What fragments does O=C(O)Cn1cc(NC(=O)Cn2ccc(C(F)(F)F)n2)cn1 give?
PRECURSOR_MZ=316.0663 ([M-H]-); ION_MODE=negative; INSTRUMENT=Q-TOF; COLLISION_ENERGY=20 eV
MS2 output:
95.026 | 4 = C4H3N2O-; 107.013 | 3
122.036 | 35 = C5H4N3O-; 129.027 | 45 = C5H3F2N2-
135.017 | 14 = C4H2F3N2-; 147.017 | 4 = C5H2F3N2-
149.033 | 30 = C5H4F3N2-; 232.064 | 15 = C10H7FN5O-
245.066 | 3; 252.070 | 12 = C10H8F2N5O-
272.077 | 100 = C10H9F3N5O-; 316.068 | 27 = C11H9F3N5O3-
